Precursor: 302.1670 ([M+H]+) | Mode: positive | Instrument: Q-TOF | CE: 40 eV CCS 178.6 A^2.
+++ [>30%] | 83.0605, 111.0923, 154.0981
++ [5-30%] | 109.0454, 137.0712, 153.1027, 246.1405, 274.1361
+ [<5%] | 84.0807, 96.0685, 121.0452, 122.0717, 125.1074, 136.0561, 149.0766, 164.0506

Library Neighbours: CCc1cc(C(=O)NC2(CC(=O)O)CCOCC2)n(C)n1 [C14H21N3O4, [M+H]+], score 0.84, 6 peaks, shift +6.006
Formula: C17H20FN3O
Fragments: 154.0981 C7H12N3O+; 111.0923 C6H11N2+; 83.0605 C4H7N2+
Rdbe: 9
Groups: amide; benzene ring; pyrazole; aryl fluoride
Smiles: CCc1cc(C(=O)NC2(c3cccc(F)c3)CCC2)n(C)n1
